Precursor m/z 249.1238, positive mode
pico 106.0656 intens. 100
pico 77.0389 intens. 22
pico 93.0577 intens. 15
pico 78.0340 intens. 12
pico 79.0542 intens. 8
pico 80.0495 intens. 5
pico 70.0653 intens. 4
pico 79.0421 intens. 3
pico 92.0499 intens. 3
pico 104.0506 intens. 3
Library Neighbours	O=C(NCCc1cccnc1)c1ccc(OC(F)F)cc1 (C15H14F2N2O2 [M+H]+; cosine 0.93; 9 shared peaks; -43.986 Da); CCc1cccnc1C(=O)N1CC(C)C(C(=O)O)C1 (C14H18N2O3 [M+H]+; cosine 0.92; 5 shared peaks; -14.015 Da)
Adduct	[M+H]+
Formula	C13H16N2O3
Fragments	106.0656 C7H8N+; 93.0577 C6H7N+; 80.0495 C5H6N+; 78.0340 C5H4N+; 77.0389 C6H5+
Smiles	c1cc(CCC(=O)N2CCCC2C(=O)O)ccn1
Name	1-[3-(pyridin-4-yl)propanoyl]pyrrolidine-2-carboxylic acid
Instrument	Bruker timsTOF Pro 2
Collision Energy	60 eV
Ccs	155.5
